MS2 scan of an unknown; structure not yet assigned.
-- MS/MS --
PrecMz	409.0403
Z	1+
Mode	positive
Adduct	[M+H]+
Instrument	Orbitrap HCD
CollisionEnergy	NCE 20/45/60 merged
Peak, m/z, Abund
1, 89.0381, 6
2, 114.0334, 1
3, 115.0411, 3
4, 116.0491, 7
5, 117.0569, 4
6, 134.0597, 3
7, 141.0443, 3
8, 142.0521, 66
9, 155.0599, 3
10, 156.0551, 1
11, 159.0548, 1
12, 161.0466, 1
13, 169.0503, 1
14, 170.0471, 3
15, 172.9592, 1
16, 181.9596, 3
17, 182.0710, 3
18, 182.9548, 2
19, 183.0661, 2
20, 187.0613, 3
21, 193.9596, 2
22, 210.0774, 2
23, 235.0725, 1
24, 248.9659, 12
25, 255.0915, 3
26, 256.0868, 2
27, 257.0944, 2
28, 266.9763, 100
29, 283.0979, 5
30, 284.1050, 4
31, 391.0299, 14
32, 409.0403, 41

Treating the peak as [M+H]+ leaves a neutral of 409.0403 - 1.0073 = 408.0330 Da.
The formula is C18H13BrN6O (-1.0 ppm, RDBE 15).
Working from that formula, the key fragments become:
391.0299 C18H12BrN6+, loss of water (H2O)
248.9659 C10H6BrN2O+, loss of C8H8N4
155.0599 C10H7N2+, loss of C8H7BrN4O
142.0521 C9H6N2+, loss of C9H8BrN4O
Putative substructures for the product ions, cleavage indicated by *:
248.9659 *C(=O)c1ccn(-c2ccc(Br)cc2)n1
142.0521 *c1ccc(-n2ccc(*)n2)cc1
Record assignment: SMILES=c1(-c2ccccn2)[nH]ncc1NC(=O)c1ccn(-c2ccc(Br)cc2)n1; formula=C18H13BrN6O
